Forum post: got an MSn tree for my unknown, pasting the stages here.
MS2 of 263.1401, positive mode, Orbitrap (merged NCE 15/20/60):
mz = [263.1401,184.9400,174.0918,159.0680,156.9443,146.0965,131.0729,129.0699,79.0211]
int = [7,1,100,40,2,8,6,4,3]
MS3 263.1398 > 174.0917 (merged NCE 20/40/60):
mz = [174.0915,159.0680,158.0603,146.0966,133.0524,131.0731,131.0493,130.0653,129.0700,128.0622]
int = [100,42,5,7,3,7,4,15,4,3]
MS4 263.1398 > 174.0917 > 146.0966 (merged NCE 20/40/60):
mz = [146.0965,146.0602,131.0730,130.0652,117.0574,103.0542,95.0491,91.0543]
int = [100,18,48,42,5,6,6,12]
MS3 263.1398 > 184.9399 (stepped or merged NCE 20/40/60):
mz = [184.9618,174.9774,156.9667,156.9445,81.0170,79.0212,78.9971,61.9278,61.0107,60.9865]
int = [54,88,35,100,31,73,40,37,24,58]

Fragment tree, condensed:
C14H19N2O3+ -(C3H7NO2)-> C11H12NO+ -(CO)-> C10H12N+
What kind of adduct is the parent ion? [M+H]+
MolecularFormula: C14H18N2O3
Translate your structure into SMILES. COCC(=O)NCCc1c(C)[nH]c2ccc(O)cc12
Compound: SPR inhibitor 3
